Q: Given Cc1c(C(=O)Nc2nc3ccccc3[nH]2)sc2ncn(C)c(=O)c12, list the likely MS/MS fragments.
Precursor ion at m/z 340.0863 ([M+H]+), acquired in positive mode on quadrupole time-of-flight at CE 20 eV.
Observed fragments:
mz_array: [134.072,177.083,207.023,209.021,340.087]
intensity_array: [2.0,21.5,100.0,5.1,73.7]
